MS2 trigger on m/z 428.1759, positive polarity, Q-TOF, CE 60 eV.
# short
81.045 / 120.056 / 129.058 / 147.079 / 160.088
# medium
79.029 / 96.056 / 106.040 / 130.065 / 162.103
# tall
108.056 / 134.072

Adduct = [M+H]+
Neutral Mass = 427.1678
Precursor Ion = C21H26N5O3S+
Fragments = 162.103 C9H12N3+; 134.072 C7H8N3+; 130.065 C9H8N+; 108.056 C5H6N3+; 106.040 C5H4N3+; 96.056 C4H6N3+; 81.045 C4H5N2+; 79.029 C4H3N2+
Formula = C21H25N5O3S
Rdbe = 12
Groups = tertiary amine; aniline nitrogen; benzene ring; piperidine; pyrimidine
Smiles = N1(c2ncccn2)CCC(N(C)Cc2coc(-c3ccc(S(C)(=O)=O)cc3)n2)CC1
